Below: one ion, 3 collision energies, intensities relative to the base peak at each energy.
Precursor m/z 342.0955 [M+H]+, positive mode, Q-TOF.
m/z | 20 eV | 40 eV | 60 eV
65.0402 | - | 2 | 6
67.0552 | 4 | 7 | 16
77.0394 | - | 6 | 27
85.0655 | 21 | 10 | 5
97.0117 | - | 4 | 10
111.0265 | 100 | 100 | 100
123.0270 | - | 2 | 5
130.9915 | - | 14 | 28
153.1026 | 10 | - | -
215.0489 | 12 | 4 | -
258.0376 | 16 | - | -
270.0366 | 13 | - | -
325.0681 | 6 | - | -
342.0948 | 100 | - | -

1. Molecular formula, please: C14H19N3O3S2
2. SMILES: O=S(=O)(NCCc1ccsc1)c1cnn(C2CCOCC2)c1
3. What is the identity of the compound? 1-(oxan-4-yl)-N-[2-(thiophen-3-yl)ethyl]-1H-pyrazole-4-sulfonamide
